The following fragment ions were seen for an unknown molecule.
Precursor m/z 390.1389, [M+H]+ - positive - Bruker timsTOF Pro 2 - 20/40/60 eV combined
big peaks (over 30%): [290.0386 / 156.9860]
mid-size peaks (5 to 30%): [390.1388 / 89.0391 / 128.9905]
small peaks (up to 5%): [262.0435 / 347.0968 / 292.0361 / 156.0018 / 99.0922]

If [M+H]+ is correct, the neutral compound is 390.1389 - 1.0073 = 389.1316 Da.
Taking C20H21ClFN3O2 from the 112 candidates at 10 ppm (+2.5 ppm error, RDBE 11).
Given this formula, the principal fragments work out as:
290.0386 C15H10ClFNO2+, loss of C5H12N2
156.9860 C7H3ClFO+, loss of C13H19N3O
128.9905 C6H3ClF+, loss of C14H19N3O2
89.0391 C7H5+, loss of C13H17ClFN3O2
Fragment-to-structure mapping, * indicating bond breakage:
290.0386 *C(=O)c1ccc(CNC(=O)c2ccc(F)c(Cl)c2)cc1
156.9860 *C(=O)c1ccc(F)c(Cl)c1
128.9905 *c1ccc(F)c(Cl)c1
89.0391 *Cc1ccc(*)cc1
Everything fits CN1CCN(C(=O)c2ccc(CNC(=O)c3ccc(F)c(Cl)c3)cc2)CC1, a C20H21ClFN3O2 molecule.
